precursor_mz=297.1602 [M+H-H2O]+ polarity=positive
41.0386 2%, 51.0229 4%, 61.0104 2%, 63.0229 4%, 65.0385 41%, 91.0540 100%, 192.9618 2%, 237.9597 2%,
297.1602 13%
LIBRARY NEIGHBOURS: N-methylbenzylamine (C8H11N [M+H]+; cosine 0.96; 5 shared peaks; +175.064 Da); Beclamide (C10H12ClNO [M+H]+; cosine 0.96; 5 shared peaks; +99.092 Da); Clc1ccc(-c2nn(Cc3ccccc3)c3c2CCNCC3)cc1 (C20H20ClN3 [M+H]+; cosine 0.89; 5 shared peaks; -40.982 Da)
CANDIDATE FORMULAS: C18H22N2O3 (+1.4 ppm), C15H23FN2O4 (-2.2 ppm), C14H26F3O2P (+3.9 ppm); 19 CHNOPSFCl formulas within 5 ppm
FORMULA: C18H22N2O3
FRAGMENTS: 91.0540 C7H7+; 65.0385 C5H5+; 63.0229 C5H3+; 51.0229 C4H3+
DIAGNOSTIC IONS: 91.0540 = benzyl/tropylium
GROUPS: carboxylic acid; amide; nitrile; benzene ring
SMILES: N#CCCN(Cc1ccccc1)C(=O)C1CCCCC1C(=O)O
INSTRUMENT: Orbitrap ID-X, MSn scans merged into one pseudo-MS2
COLLISION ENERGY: NCE 20/30/40/60 merged
